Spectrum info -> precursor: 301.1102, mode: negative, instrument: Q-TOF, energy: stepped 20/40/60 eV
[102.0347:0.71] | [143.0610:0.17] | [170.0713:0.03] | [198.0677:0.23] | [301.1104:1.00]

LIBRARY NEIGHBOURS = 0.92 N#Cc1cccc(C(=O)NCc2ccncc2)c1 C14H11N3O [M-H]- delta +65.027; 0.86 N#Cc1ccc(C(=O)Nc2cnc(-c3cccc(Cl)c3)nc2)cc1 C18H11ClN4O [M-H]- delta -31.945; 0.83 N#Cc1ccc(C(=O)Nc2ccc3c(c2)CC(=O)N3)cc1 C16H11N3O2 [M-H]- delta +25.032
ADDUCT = [M-H]-
NEUTRAL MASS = 302.1168
CANDIDATE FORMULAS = C15H15FN4O2 (-1.4 ppm), C18H14N4O (+2.4 ppm), C9H20ClFN4O4 (+5.8 ppm); 42 CHNOPSFCl formulas within 10 ppm
FORMULA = C18H14N4O
FRAGMENTS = 198.0677 C11H8N3O-; 170.0713 C10H8N3-; 143.0610 C9H7N2-; 102.0347 C7H4N-
SMILES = N#Cc1ccc(C(=O)NCc2ccc(-n3ccnc3)cc2)cc1
